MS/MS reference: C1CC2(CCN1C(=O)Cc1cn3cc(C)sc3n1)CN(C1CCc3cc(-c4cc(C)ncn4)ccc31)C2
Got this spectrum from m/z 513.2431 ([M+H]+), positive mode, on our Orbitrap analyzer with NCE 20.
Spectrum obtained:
strong (>30%): 127.1226 [C7H15N2+] 209.1074 [C14H13N2+] 305.1433 [C15H21N4OS+] 335.2229 [C21H27N4+]
medium (5-30%): 179.0273 [C8H7N2OS+] 513.2422 [C29H33N6OS+]
